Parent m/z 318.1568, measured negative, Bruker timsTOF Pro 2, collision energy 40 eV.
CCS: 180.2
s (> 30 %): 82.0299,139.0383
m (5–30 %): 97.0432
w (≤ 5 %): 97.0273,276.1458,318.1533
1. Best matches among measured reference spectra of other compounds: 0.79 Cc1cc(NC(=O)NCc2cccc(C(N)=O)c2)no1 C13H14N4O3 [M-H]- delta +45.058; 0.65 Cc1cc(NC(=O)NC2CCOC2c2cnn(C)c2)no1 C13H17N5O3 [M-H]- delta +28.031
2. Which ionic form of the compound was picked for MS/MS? [M-H]-
3. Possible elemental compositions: C15H29NO2S2 (+0.3 ppm), C15H21N5O3 (-1.1 ppm), C11H25F3N3O2P (+1.3 ppm), C10H22ClN9O (+1.5 ppm), C13H20F3N5O (+6.5 ppm); 20 CHNOPSFCl formulas within 10 ppm
4. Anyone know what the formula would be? C15H21N5O3
5. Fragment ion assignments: 82.0299 C4H4NO-
6. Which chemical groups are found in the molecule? urea, pyrazole
7. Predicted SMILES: Cc1cc(NC(=O)NC2CCOC2c2c(C)nn(C)c2C)no1
